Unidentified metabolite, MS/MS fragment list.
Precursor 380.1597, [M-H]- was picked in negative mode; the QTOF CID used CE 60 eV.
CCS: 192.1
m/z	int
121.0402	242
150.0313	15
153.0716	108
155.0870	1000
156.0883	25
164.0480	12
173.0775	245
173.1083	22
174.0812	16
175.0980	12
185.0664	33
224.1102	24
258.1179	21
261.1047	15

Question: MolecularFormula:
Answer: C19H22F3N3O2
Question: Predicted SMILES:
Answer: Cc1cc(C)c(CC(C(=O)Nc2cc(C(N)=O)n(C)c2)C(F)(F)F)c(C)c1
